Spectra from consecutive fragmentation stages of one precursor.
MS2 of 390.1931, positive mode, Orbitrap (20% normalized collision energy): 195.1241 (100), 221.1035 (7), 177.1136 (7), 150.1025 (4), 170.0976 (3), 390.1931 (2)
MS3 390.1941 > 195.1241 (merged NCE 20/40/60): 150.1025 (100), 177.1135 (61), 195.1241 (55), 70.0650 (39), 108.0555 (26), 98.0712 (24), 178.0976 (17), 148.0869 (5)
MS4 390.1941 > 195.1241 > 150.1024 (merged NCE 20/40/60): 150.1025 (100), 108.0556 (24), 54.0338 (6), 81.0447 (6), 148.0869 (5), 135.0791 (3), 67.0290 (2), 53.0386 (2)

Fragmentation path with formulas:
C19H25FN5O3+ -(C10H10FNO2)-> C9H15N4O+ -(CH3NO)-> C8H12N3+
Which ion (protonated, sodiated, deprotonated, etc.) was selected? [M+H]+. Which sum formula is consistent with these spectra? C19H24FN5O3. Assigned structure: Cn1ccc(N2CCCC(NC(=O)NC(CO)Cc3ccc(F)cc3)C2=O)n1.
